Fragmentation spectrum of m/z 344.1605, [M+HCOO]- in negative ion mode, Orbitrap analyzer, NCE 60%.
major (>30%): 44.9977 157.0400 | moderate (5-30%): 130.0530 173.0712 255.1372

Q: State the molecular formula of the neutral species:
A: C17H21N3O2
Q: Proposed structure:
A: c1(NC(=O)CCC2CCNC2)ccc(-c2cnc(C)o2)cc1
